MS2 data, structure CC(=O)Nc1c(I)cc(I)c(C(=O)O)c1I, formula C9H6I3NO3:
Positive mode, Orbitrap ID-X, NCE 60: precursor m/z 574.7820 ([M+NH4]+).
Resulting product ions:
over 30% at m/z 133.0517.
5 to 30% at m/z 107.0359,165.0416,233.9404,257.9403 [C8H5INO+],261.9354,303.9463 [C9H7INO3+].
up to 5% at m/z 388.8394 [C7H5I2NO2+].
